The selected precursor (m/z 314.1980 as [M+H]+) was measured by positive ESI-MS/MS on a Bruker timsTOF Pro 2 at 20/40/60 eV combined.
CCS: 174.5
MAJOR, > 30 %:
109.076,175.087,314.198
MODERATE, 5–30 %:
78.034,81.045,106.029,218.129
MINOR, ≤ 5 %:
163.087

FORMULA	C17H23N5O
SMILES	CCn1ccnc1CN1CCCN(C(=O)c2ccncc2)CC1
